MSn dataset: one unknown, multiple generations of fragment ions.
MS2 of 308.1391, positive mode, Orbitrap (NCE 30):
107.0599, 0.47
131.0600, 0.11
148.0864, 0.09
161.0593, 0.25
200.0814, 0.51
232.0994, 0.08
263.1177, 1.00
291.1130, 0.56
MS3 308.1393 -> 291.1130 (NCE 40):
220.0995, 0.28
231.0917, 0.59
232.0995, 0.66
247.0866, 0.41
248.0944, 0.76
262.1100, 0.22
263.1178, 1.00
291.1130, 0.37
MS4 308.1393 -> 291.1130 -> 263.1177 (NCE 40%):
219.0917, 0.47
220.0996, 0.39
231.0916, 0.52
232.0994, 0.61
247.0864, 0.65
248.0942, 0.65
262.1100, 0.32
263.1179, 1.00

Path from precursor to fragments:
C18H18N3O2+ -(H3N)-> C18H15N2O2+ -(CO)-> C17H15N2O+
Q: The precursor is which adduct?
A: [M+H]+
Q: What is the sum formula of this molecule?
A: C18H17N3O2
Q: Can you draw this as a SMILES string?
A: COc1ccc(C2Nc3ccccc3NC3=C2C(=O)NC3)cc1
